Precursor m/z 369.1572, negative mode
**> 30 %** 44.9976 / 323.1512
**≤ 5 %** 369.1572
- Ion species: [M+HCOO]-
- Formula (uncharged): C18H20N4O2
- Fragment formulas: 323.1512 C18H19N4O2-
- What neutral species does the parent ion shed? CH2O2 (formic acid from the adduct) to 323.1512
- SMILES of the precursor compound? Cc1ccc(-c2cc(CC(=O)NCCCn3ccnc3)no2)cc1
- Which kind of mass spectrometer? Orbitrap ID-X
- Energy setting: NCE 15
